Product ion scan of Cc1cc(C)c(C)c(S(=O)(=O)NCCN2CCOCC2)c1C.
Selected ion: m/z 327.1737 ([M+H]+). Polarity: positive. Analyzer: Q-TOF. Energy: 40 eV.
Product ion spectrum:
70.0650, 7
84.0807, 3
90.0008, 5
91.0543, 5
93.0700, 2
100.0759, 60
105.0702, 15
112.0760, 4
114.0916, 49
117.0701, 2
118.0778, 3
131.0860, 3
133.1016, 100
327.1729, 4
CCS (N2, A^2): 175.2
